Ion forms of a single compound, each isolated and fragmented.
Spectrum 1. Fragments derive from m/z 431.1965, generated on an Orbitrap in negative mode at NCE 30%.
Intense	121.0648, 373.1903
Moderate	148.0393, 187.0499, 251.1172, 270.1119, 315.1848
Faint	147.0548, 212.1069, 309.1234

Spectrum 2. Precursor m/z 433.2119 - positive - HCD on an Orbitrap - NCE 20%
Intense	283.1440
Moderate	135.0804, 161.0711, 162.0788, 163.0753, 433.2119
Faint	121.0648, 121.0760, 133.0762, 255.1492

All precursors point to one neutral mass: 432.2038 from 431.1965 as [M-H]-, 432.2046 from 433.2119 as [M+H]+.
Which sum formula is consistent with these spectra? C26H28N2O4
Main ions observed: from the [M-H]- precursor, 373.1903 C24H25N2O2-; 251.1172 C16H15N2O-; 187.0499 C10H7N2O2-; 148.0393 C8H6NO2-; 121.0648 C8H9O-
Propose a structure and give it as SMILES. c1(C)cccc(C)c1OCC(=O)Nc1cccc(NC(=O)COc2c(C)cccc2C)c1
